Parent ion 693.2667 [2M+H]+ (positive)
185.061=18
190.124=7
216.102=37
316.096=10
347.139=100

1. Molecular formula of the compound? C16H18F4N2O2
2. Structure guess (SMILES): CN1C(=O)CCC(C(=O)NCC(F)(F)C(F)F)C1c1ccccc1
3. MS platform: Bruker timsTOF Pro 2
4. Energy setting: 40 eV
5. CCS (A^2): 256.9
